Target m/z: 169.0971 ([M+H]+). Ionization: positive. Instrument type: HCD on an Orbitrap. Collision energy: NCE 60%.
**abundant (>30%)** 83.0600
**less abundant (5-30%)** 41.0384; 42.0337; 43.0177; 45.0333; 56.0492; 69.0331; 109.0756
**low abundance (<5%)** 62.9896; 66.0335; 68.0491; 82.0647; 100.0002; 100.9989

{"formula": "C8H12N2O2", "smiles": "Cc1ccn(C(C)CC(=O)O)n1", "name": "3-(3-methyl-1H-pyrazol-1-yl)butanoic acid"}
